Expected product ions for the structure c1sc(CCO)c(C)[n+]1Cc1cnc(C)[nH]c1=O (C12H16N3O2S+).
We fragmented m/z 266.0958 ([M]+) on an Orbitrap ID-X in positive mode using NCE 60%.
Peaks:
STRONG: 80.049 123.055 144.048 | MEDIUM: 42.034 53.002 54.034 55.018 56.049 70.029 82.029 100.039 113.029 126.037 | WEAK: 99.026 114.037
